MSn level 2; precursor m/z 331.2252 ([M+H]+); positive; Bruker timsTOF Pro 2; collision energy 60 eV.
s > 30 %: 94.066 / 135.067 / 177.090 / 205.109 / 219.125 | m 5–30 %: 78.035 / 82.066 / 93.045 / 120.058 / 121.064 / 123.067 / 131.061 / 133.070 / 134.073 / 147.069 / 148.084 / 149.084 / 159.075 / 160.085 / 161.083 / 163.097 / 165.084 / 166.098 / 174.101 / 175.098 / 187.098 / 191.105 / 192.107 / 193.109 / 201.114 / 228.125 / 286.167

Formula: C17H26N6O
Smiles: C(CNc1cc(N2CC(O)CC2CN(C)C)ncn1)n1cccc1
